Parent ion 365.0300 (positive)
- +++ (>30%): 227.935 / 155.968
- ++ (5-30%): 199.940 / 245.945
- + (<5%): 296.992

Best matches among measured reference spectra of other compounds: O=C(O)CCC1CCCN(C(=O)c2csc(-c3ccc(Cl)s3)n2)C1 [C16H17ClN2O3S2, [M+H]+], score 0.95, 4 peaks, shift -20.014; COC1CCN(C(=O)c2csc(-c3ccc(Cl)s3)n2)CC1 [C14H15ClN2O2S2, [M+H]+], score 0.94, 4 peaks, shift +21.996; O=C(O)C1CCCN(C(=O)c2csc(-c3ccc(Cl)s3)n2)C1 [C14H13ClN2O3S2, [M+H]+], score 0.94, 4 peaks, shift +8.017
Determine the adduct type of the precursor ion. [M+H]+
Formula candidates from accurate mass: C15H13ClN4OS2 (+2.2 ppm), C9H7ClF2N8O4 (-5.4 ppm), C20H9FO4S (+5.9 ppm), C17H7F3O6 (+8.9 ppm), C15H10FN2O6P (-9.1 ppm); 170 CHNOPSFCl formulas within 10 ppm
What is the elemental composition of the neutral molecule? C15H13ClN4OS2
Can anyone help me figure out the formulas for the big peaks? 227.935 C8H3ClNOS2+; 199.940 C7H3ClNS2+
Precursor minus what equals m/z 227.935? C7H11N3
Compound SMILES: O=C(c1csc(-c2ccc(Cl)s2)n1)N1CCC(n2cccn2)C1
Which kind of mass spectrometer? Bruker timsTOF Pro 2
CE: 40 eV
Collision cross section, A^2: 179.6
